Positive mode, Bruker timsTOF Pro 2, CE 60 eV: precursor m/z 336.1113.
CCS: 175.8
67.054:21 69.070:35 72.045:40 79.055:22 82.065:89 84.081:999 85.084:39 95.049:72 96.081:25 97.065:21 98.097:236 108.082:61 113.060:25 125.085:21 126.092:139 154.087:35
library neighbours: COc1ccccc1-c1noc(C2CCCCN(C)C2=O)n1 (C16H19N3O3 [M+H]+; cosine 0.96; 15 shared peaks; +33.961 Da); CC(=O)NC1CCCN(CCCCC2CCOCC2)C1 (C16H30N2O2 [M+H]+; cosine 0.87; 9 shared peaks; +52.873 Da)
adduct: [M+H]+
candidate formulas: C16H18ClN3O3 (+1.1 ppm), C9H24Cl2N5O2P (-1.3 ppm), C12H22ClF3NO2P (+3.4 ppm), C13H17F3N3O2P (+8.9 ppm); 72 CHNOPSFCl formulas within 10 ppm
formula: C16H18ClN3O3
groups: lactam; methoxy; benzene ring; aryl chloride
smiles: COc1cc(Cl)ccc1-c1noc(C2CCCCN(C)C2=O)n1
